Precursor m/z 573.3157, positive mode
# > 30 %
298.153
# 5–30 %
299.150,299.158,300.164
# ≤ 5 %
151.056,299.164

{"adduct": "[2M+Na]+", "neutral_mass": "275.1634", "formula": "C15H21N3O2", "precursor_ion": "C30H42N6NaO4+", "fragments": "298.153 C15H21N3NaO2+", "instrument": "Bruker timsTOF Pro 2", "collision_energy": "20 eV", "ccs": "240.9"}
